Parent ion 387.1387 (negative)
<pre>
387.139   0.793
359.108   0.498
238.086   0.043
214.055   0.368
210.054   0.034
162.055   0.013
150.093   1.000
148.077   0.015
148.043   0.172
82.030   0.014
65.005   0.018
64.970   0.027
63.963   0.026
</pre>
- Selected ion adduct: [M-H]-
- Monoisotopic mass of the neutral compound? 388.1457
- Which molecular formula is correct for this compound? C20H24N2O4S
- Looking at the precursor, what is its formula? C20H23N2O4S-
- What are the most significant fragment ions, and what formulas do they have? 359.108 C18H19N2O4S-, 238.086 C15H12NO2-, 214.055 C9H12NO3S-, 210.054 C13H8NO2-, 148.043 C5H10NO2S-
- What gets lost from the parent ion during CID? C2H4 (ethylene) to 359.108
- Suggested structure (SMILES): O=C(NC1(c2ccccc2)CCC1)c1ccc(S(=O)(=O)N2CCCCC2)o1
- MS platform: Bruker timsTOF Pro 2
- Energy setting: 20/40/60 eV combined
- Collision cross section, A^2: 192.2
